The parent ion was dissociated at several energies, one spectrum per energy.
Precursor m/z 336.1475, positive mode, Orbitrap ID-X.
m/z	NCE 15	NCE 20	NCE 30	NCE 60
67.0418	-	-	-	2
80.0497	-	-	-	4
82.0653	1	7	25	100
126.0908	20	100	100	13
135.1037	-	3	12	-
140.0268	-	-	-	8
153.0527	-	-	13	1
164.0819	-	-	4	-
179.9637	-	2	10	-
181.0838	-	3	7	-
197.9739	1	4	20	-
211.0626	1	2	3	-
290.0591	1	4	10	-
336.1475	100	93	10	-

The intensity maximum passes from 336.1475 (C17H23ClN3O2+) at low energy to 82.0653 (C5H8N+) at high energy.
Q: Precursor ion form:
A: [M+H]+
Q: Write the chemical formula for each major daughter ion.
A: 135.1037 C9H13N+; 126.0908 C7H12NO+; 82.0653 C5H8N+
Q: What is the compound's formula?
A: C17H22ClN3O2
Q: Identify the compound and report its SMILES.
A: O=C(CCC1CCNC1)NC1CCN(c2cccc(Cl)c2)C1=O
